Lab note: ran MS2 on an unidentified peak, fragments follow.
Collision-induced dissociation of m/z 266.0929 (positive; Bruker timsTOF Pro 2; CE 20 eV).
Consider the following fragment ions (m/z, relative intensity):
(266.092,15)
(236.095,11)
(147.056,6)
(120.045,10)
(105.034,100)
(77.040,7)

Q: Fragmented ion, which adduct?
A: [M+H]+
Q: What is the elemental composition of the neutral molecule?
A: C15H11N3O2
Q: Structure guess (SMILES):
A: O=C(Nc1nonc1-c1ccccc1)c1ccccc1
